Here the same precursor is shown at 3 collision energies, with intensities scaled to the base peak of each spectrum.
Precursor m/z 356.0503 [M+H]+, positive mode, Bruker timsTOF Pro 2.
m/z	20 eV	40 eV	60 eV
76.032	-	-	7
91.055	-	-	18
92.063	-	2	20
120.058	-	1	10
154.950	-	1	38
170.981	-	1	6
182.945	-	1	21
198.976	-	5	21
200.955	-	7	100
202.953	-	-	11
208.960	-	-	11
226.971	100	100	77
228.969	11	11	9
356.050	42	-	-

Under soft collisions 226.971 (C9H8BrO2+) leads; under hard collisions 200.955 (C7H6BrO2+) leads.
1. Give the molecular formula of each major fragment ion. 226.971 C9H8BrO2+; 208.960 C9H6BrO+; 200.955 C7H6BrO2+; 198.976 C8H8BrO+; 182.945 C7H4BrO+; 154.950 C6H4Br+; 92.063 C7H8+; 91.055 C7H7+
2. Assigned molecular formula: C15H18BrNO4
3. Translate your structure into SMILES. O=C(O)C1CCCN(Cc2cc3c(cc2Br)OCCO3)C1
4. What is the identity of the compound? 1-[(7-bromo-2,3-dihydro-1,4-benzodioxin-6-yl)methyl]piperidine-3-carboxylic acid
